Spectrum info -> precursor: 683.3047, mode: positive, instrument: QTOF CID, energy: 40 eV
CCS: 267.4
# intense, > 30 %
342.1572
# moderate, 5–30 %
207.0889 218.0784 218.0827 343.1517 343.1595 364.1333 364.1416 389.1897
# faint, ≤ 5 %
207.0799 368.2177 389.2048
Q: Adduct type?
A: [2M+H]+
Q: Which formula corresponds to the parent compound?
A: C17H19N5O3
Q: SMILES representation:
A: COc1ccc(N2CC(C(=O)N3CCCn4ncnc43)CC2=O)cc1
